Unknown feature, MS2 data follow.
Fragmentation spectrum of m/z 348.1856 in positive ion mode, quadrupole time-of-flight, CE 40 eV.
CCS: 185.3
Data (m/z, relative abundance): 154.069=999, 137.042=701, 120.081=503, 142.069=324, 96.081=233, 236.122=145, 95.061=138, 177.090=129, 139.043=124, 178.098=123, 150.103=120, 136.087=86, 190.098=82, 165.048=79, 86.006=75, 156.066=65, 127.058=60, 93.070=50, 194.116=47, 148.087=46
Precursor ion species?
[M+H]+
What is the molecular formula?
C17H25N5OS
Molecular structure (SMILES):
Cn1cc(C2NC(=O)CCC2NCc2cnc(C(C)(C)C)s2)cn1
State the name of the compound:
(5R,6S)-5-{[(2-tert-butyl-1,3-thiazol-5-yl)methyl]amino}-6-(1-methyl-1H-pyrazol-4-yl)piperidin-2-one
